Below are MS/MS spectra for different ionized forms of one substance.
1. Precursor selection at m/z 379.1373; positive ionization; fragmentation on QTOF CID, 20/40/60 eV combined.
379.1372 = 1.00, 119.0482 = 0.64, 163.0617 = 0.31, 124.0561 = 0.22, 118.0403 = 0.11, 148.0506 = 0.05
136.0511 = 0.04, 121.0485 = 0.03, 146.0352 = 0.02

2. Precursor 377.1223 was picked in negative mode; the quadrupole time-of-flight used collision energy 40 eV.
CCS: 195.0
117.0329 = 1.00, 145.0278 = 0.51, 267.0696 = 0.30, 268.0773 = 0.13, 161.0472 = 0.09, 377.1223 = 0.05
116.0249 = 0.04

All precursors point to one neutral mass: 378.1300 from 379.1373 as [M+H]+; 378.1296 from 377.1223 as [M-H]-.
FORMULA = C21H16F2N4O
FRAGMENTS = from the [M+H]+ precursor, 163.0617 C7H7N4O+, 148.0506 C7H6N3O+, 124.0561 C7H7FN+, 118.0403 C6H4N3+
SMILES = c1c(C(=O)NC(Cc2cccc(F)c2)c2cccc(F)c2)cnc2[nH]cnc12
NAME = N-[1,2-bis(3-fluorophenyl)ethyl]-3H-imidazo[4,5-b]pyridine-6-carboxamide
